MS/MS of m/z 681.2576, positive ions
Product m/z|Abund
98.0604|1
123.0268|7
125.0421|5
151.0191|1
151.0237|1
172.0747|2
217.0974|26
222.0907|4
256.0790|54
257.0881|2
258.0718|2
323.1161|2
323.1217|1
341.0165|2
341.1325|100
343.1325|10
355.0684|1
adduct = [2M+H]+
formula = C19H20N2O2S
smiles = O=C(Nc1cccc(CN2CCCC2=O)c1)c1sccc1C1CC1
instrument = Bruker timsTOF Pro 2
collision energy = 40 eV
ccs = 239.2
